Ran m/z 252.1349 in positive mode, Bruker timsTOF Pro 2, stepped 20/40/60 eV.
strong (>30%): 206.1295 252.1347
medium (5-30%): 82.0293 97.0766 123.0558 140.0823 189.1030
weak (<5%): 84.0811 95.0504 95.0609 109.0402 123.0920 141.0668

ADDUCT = [M+H]+
PRECURSOR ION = C12H18N3O3+
FRAGMENTS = 206.1295 C11H16N3O+, 123.0558 C6H7N2O+, 82.0293 C4H4NO+
FORMULA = C12H17N3O3
RDBE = 6
GROUPS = carboxylic acid, amide, pyrazole
SMILES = Cc1c(C(=O)NC2(C(=O)O)CCCC2)cnn1C
